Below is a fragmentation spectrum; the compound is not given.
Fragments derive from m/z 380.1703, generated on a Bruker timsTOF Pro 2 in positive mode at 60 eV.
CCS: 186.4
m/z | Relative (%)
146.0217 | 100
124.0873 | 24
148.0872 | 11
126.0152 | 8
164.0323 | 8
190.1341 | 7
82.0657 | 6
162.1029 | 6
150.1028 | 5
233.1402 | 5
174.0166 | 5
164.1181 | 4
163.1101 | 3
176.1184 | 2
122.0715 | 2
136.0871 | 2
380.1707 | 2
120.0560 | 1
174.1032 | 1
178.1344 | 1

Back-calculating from [M+H]+, 380.1703 - 1.0073 yields a neutral mass of 379.1630 Da.
There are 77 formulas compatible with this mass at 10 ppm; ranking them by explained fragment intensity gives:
C19H25NO7 -0.2 ppm, 100%
C18H20F3N5O +2.7 ppm, 100%
C16H25N7S2 +4.6 ppm, 100%
Explained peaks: C18H20F3N5O ties C19H25NO7. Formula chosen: C18H20F3N5O (+2.7 ppm, RDBE 10).
Fragments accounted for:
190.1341 C11H16N3+, loss of C7H5F3N2O
148.0872 C8H10N3+, loss of C10H11F3N2O
146.0217 C6H3F3N+, loss of C12H18N4O
126.0152 C6H2F2N+, loss of C12H19FN4O
124.0873 C6H10N3+, loss of C12H11F3N2O
Fragments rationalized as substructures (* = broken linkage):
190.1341 *CCC(CC*)c1nnc2n1CCCC2
146.0217 *c1ccc(C(F)(F)F)cn1
124.0873 *c1nnc2n1CCCC2
On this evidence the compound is 2-(4-{5H,6H,7H,8H-[1,2,4]triazolo[4,3-a]pyridin-3-yl}piperidine-1-carbonyl)-5-(trifluoromethyl)pyridine (C18H20F3N5O), SMILES O=C(c1ccc(C(F)(F)F)cn1)N1CCC(c2nnc3n2CCCC3)CC1.
